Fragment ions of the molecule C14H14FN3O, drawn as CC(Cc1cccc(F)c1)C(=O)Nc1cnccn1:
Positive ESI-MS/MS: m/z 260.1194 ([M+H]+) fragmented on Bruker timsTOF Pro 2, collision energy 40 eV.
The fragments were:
m/z 69.0449 Th / 8, 79.0290 Th / 4 "C4H3N2+", 96.0562 Th / 100 "C4H6N3+", 109.0453 Th / 52 "C7H6F+".
CCS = 158.2
